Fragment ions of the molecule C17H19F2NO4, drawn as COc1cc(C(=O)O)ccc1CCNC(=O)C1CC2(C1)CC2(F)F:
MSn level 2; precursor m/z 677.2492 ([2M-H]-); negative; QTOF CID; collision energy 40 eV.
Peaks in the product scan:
338.121:100[C17H18F2NO4-] 254.118:8[C16H16NO2-] 294.131:3[C16H18F2NO2-]
Collision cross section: 265.7
